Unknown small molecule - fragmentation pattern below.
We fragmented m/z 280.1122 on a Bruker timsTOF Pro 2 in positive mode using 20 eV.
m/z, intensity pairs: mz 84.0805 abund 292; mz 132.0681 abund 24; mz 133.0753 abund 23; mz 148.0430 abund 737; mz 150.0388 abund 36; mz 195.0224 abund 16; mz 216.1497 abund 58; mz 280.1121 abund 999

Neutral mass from [M+H]+: 280.1122 - 1.0073 = 279.1049 Da.
24 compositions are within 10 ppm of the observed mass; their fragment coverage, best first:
C13H17N3O2S +2.8 ppm, 100%
C10H18FN3O3S -1.3 ppm, 95%
C8H12F3N7O -2.2 ppm, 94%
C11H11F2N7 +1.9 ppm, 92%
C11H22NO3PS -3.1 ppm, 92%
Chosen: C13H17N3O2S. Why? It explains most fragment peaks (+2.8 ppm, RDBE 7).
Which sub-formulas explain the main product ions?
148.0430 C5H10NO2S+, loss of C8H8N2
84.0805 C5H10N+, loss of C8H8N2O2S; tetrahydropyridinium (piperidine type)
Final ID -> Cc1nc2ccccc2n1S(=O)(=O)N1CCCCC1 | C13H17N3O2S
